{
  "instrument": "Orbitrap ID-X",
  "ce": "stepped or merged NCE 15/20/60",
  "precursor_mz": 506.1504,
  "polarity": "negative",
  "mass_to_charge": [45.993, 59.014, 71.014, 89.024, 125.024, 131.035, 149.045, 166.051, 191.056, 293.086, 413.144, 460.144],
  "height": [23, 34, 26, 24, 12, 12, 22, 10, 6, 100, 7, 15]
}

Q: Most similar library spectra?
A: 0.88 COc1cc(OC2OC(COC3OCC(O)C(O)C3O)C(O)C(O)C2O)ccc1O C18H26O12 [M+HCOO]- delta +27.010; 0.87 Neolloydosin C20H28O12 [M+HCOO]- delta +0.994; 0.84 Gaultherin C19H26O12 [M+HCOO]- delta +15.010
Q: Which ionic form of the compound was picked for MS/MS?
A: [M+HCOO]-
Q: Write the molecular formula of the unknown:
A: C19H27NO12
Q: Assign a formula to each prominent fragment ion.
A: 293.086 C11H17O9-; 89.024 C3H5O3-; 71.014 C3H3O2-; 59.014 C2H3O2-; 45.993 NO2-
Q: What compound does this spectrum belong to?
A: Thalictricoside
Q: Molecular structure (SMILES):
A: O=[N+]([O-])CCc1ccc(OC2OC(COC3OCC(O)C(O)C3O)C(O)C(O)C2O)cc1
Q: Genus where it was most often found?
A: Sagittaria
